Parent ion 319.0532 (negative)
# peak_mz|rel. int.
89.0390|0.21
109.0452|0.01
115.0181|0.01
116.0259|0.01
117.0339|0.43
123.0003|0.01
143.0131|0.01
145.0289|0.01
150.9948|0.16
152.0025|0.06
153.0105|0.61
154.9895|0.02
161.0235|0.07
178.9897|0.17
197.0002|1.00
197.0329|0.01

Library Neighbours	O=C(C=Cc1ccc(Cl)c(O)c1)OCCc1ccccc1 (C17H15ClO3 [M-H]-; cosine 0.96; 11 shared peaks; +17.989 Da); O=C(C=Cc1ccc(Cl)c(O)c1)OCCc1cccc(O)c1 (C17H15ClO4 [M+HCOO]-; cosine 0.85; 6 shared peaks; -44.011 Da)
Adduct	[M-H]-
Formula	C17H14ClFO3
Precursor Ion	C17H13ClFO3-
Rdbe	10
Smiles	O=C(C=Cc1ccc(Cl)c(O)c1)OCCc1ccc(F)cc1
Name	(E)-4-FLUOROPHENETHYL 3-(4-CHLORO-3-HYDROXYPHENYL)ACRYLATE
Instrument	Orbitrap ID-X
Collision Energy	NCE 60%
